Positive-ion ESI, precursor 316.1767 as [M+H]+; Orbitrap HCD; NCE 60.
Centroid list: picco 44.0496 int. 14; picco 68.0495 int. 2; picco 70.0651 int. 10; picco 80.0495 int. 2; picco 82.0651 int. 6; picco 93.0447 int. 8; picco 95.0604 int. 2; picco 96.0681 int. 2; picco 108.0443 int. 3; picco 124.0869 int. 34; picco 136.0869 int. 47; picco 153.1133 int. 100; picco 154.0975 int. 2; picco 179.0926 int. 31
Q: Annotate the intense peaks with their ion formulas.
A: 153.1133 C7H13N4+; 136.0869 C7H10N3+; 124.0869 C6H10N3+
Q: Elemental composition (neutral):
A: C16H21N5O2
Q: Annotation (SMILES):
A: CCOc1ccc(NC(=O)NCc2nccc(N(C)C)n2)cc1
